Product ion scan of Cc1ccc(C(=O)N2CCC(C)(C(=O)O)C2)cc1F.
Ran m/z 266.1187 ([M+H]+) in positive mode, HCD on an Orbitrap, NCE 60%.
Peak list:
83.029:10 84.080:3[C5H10N+] 109.044:84[C7H6F+] 127.055:24 137.039:100[C8H6FO+]
